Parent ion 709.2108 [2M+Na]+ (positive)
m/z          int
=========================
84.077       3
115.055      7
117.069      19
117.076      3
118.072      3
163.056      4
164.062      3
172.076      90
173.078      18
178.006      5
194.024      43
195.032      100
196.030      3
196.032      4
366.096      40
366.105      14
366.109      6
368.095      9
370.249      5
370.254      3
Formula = C16H17N5O2S
Fragments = 195.032 C5H8N4NaOS+
Name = 2-(3-methyl-5-{[1-(5-phenyl-1,3-oxazol-2-yl)ethyl]sulfanyl}-4H-1,2,4-triazol-4-yl)acetamide
Smiles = o1c(-c2ccccc2)cnc1C(C)Sc1nnc(C)n1CC(N)=O
Instrument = Bruker timsTOF Pro 2
Collision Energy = 60 eV
Ccs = 262.6
